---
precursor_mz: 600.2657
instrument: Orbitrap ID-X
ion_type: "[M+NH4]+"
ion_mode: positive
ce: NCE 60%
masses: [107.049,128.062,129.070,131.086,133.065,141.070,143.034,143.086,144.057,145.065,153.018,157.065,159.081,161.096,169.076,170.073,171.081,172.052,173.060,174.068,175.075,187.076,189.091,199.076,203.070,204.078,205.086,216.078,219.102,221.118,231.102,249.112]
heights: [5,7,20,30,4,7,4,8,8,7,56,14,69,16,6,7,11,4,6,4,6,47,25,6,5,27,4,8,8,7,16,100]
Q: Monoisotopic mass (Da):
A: 582.2312
Q: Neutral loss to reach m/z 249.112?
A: C14H25NO9
Q: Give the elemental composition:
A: C28H38O13
Q: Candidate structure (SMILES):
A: COc1cc(C2c3c(cc(OC)c(O)c3OC)CC(CO)C2COC2OC(CO)C(O)C(O)C2O)cc(OC)c1O
Q: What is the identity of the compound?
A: (-)-Lyoniresinol 9'-O-glucoside
